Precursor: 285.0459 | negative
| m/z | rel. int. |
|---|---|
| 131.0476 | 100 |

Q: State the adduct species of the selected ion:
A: [M-H]-
Q: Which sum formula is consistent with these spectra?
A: C13H10N4O2S
Q: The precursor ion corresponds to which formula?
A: C13H9N4O2S-
Q: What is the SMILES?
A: NC(=O)Nc1ccc(-c2noc(-c3ccsc3)n2)cc1
Q: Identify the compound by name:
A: {4-[5-(thiophen-3-yl)-1,2,4-oxadiazol-3-yl]phenyl}urea
Q: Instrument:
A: Bruker timsTOF Pro 2
Q: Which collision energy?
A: 60 eV
Q: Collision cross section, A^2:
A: 190.7
